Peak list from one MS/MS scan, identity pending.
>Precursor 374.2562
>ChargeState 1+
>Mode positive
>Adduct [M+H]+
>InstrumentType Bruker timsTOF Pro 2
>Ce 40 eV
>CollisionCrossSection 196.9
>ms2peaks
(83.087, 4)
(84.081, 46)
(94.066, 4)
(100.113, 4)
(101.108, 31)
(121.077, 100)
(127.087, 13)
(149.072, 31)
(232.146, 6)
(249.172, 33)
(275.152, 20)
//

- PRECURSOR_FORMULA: C20H32N5O2+
- Fragmentation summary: 249.172 C13H21N4O+; 121.077 C7H9N2+; 84.081 C5H10N+
- Are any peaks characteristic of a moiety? 84.081 = tetrahydropyridinium (piperidine type)
- Candidate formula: C20H31N5O2
- How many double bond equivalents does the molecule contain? 8
- Proposed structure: O=C(NC1CCCCC1)NC1CCN(C(=O)C2CCc3[nH]ncc3C2)CC1
- Name: 3-cyclohexyl-1-[1-(4,5,6,7-tetrahydro-1H-indazole-5-carbonyl)piperidin-4-yl]urea
